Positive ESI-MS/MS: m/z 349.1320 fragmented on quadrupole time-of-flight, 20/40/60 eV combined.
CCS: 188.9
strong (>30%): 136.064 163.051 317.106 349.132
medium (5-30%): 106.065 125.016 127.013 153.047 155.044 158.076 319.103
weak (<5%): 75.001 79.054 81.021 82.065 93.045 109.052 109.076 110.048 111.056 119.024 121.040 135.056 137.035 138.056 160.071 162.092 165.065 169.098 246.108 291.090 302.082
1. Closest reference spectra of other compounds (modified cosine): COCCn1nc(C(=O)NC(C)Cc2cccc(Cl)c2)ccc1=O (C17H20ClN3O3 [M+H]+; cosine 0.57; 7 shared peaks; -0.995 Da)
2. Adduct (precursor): [M+H]+
3. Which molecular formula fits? C18H21ClN2O3
4. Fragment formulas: 317.106 C17H18ClN2O2+, 136.064 C7H8N2O+, 125.016 C7H6Cl+
5. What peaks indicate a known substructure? 125.016 = chlorobenzyl
6. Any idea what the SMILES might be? COCCn1cc(NC(=O)C(C)(C)c2cccc(Cl)c2)ccc1=O
